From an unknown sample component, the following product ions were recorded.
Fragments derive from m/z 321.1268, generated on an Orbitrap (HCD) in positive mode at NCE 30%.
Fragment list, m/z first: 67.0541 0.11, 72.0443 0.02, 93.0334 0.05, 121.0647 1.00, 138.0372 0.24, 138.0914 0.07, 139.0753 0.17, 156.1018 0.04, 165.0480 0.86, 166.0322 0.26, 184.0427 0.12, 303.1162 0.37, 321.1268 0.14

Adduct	[M+H]+
Formula	C16H20N2O3S
Smiles	O=C(Cc1csc(C2CC2)n1)NC1C2CCC(C2)C1C(=O)O
